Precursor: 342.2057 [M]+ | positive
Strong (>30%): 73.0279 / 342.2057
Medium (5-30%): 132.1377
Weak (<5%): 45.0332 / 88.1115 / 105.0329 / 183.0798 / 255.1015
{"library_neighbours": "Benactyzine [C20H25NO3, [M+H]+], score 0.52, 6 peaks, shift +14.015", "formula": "C21H28NO3+", "precursor_ion": "C21H28NO3+", "fragments": "183.0798 C13H11O+, 132.1377 C7H18NO+, 105.0329 C7H5O+, 88.1115 C5H14N+, 73.0279 C3H5O2+", "groups": "ester, alcohol, quaternary ammonium, benzene ring", "name": "Methylbenactyzium", "smiles": "CC[N+](C)(CC)CCOC(=O)C(O)(c1ccccc1)c1ccccc1", "instrument": "Orbitrap ID-X", "collision_energy": "NCE 20"}
